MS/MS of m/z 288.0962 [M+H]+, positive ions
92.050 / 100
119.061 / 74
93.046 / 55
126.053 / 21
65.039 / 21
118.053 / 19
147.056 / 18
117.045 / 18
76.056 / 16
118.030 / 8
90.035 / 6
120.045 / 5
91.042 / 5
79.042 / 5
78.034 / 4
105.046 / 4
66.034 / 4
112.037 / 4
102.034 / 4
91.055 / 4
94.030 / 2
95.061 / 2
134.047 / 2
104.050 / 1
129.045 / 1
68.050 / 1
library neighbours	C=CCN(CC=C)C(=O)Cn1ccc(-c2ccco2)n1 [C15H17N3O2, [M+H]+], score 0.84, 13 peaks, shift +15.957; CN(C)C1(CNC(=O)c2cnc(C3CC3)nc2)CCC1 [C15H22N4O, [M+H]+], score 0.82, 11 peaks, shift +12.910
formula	C12H12F3N3O2
fragments	126.053 C4H7F3N+, 118.053 C7H6N2+, 112.037 C3H5F3N+, 76.056 C3H7FN+, 66.034 C4H4N+
smiles	CN(CC(F)(F)F)C(=O)Cn1ccc(-c2ccco2)n1
name	2-[3-(furan-2-yl)-1H-pyrazol-1-yl]-N-methyl-N-(2,2,2-trifluoroethyl)acetamide
instrument	Bruker timsTOF Pro 2
collision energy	60 eV
ccs	157.7
